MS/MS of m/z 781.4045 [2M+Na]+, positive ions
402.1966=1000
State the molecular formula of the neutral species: C20H27F2N3O2
Instrument: Bruker timsTOF Pro 2
CE: 40 eV
CCS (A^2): 256.2
